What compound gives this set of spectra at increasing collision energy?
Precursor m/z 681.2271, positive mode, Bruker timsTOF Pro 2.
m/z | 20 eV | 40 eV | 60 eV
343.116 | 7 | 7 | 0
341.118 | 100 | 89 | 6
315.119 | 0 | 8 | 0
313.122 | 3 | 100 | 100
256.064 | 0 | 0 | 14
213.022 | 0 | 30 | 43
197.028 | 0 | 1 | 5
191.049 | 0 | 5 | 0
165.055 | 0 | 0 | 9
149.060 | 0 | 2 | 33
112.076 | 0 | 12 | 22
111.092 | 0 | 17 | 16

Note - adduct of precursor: [2M+H]+
Assigned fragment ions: 313.122 C14H21N2O4S+; 256.064 C11H14NO4S+; 213.022 C9H9O4S+; 149.060 C9H9O2+; 112.076 C6H10NO+; 111.092 C6H11N2+
What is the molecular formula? C15H20N2O5S
Propose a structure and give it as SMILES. CC1(C)C(=O)NCCN1S(=O)(=O)c1ccc2c(c1)OCCCO2
